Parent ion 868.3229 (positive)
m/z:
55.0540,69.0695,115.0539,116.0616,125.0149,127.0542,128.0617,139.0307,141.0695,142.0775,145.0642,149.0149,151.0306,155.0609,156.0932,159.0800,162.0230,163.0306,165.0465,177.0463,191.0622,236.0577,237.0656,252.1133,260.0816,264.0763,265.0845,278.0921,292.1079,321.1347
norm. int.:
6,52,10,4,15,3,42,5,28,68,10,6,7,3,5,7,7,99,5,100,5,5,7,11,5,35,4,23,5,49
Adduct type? [M+H]+
What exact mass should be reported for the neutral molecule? 867.3181
Which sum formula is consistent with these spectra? C45H50ClN7O7S
What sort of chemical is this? Piperazines
Compound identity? Venetoclax
Suggested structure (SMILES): CC1(C)CCC(CN2CCN(c3ccc(C(=O)NS(=O)(=O)c4ccc(NCC5CCOCC5)c([N+](=O)[O-])c4)c(Oc4cnc5[nH]ccc5c4)c3)CC2)=C(c2ccc(Cl)cc2)C1
Instrument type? Orbitrap ID-X
CE: NCE 60
